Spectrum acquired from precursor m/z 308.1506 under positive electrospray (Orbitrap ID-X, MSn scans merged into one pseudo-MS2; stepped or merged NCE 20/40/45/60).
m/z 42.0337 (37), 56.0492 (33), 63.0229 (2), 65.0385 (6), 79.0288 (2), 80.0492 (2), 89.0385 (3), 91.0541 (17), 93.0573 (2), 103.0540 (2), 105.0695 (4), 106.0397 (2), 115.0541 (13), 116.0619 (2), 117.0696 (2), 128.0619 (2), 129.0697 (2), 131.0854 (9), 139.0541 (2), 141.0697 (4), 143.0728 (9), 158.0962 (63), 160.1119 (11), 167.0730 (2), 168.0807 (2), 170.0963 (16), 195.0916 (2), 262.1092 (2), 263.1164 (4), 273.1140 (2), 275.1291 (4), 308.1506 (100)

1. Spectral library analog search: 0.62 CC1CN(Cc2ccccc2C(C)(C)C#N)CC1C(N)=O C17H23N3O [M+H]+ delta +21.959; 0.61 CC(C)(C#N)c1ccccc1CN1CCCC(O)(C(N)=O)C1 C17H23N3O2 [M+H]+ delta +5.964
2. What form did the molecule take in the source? [M+H]+
3. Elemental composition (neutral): C17H17N5O
4. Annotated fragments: 160.1119 C11H14N+, 158.0962 C11H12N+, 143.0728 C10H9N+, 131.0854 C10H11+, 115.0541 C9H7+, 91.0541 C7H7+, 56.0492 C3H6N+, 42.0337 C2H4N+
5. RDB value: 12
6. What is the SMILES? c1ccc(C2(c3nc(-c4ccncn4)no3)CCNCC2)cc1
